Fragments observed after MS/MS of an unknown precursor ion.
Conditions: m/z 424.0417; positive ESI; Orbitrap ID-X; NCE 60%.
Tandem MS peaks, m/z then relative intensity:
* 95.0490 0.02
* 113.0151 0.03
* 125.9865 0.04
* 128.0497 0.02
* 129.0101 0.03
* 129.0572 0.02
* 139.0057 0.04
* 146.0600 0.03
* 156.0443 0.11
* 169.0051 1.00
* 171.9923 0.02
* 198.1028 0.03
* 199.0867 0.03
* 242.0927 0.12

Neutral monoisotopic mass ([M+H]+): 424.0417 - 1.0073 = 423.0344 Da
Elemental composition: C18H19BrClN3O2, -1.2 ppm, RDBE 10.
Diagnostic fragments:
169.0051 C8H6ClO2+, loss of C10H14BrN3
125.9865 C6H3ClO+, loss of C12H17BrN3O
113.0151 C6H6Cl+, loss of C12H14BrN3O2
These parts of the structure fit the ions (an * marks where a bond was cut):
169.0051 *C(=O)c1cc(Cl)ccc1OC
125.9865 *Oc1ccc(Cl)cc1*
113.0151 *c1ccc(Cl)cc1*
Identified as c1(Cl)ccc(OC)c(C(=O)N2C3CCC2CC(n2cc(Br)cn2)C3)c1 (molecular formula C18H19BrClN3O2).
